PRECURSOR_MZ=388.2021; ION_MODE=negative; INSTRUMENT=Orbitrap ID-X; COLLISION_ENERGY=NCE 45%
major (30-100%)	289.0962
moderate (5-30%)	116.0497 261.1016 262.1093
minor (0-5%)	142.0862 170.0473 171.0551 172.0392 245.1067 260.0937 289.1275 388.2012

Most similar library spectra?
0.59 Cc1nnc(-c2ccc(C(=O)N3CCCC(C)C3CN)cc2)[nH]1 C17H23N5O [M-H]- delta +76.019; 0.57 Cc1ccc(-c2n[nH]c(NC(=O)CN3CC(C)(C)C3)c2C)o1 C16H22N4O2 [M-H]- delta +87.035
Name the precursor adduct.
[M-H]-
Give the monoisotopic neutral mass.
389.2103
Formulas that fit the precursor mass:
C24H27N3O2 (-2.4 ppm), C16H29ClFN7O (-3.2 ppm), C17H32N3O5P (+3.6 ppm), C11H26F3N9O3 (-4.4 ppm), C20H23N9 (+4.5 ppm); 32 CHNOPSFCl formulas within 5 ppm
Give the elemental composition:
C24H27N3O2
Which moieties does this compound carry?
amide; benzene ring; indole; piperidine
Translate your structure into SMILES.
Cc1cccc(C(=O)Nc2c(C(=O)N3CCC(C)CC3)[nH]c3ccc(C)cc23)c1
